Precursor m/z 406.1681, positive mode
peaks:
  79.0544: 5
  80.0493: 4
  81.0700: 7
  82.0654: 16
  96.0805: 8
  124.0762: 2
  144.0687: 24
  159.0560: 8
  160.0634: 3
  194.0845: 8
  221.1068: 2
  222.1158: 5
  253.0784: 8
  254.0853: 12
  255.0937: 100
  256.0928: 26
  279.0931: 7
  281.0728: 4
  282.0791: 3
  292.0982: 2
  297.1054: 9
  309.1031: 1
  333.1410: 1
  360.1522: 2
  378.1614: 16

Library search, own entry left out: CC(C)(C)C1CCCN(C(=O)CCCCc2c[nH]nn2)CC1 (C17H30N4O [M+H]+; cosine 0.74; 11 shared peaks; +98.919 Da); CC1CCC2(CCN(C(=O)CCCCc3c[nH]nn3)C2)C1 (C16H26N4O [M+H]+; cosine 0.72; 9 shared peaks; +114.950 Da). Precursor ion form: [M+H]+. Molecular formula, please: C22H20FN5O2. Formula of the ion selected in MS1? C22H21FN5O2+. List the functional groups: amide; benzene ring; pyridine; aryl fluoride. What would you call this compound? N-[5-(4-fluorophenoxy)isoquinolin-8-yl]-5-(1H-1,2,3-triazol-4-yl)pentanamide. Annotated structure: c1(Oc2ccc(F)cc2)ccc(NC(=O)CCCCc2c[nH]nn2)c2cnccc12. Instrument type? Bruker timsTOF Pro 2. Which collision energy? 40 eV. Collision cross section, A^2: 197.6.
